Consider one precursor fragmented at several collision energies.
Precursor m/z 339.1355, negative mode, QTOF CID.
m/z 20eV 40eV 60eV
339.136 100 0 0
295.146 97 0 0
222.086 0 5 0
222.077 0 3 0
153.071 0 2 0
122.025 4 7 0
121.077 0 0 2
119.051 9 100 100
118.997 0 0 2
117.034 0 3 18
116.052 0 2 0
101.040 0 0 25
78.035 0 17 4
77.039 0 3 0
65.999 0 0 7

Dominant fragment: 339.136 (C19H19N2O4-) at low energy, 119.051 (C8H7O-) at high energy.
adduct: [M-H]-
fragments: 295.146 C18H19N2O2-, 119.051 C8H7O-, 117.034 C8H5O-, 101.040 C8H5-, 78.035 C5H4N-
formula: C19H20N2O4
smiles: c1cc(C(=O)O)ncc1C(=O)N1CC(c2ccccc2)OCC1(C)C
name: 5-(5,5-dimethyl-2-phenylmorpholine-4-carbonyl)pyridine-2-carboxylic acid
